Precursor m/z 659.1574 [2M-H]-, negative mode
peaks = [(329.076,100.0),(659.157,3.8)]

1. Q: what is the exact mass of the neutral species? 330.0827
2. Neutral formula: C14H13F3N2O4
3. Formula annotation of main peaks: 329.076 C14H12F3N2O4-
4. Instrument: Bruker timsTOF Pro 2
5. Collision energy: 20 eV
6. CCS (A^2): 240.0
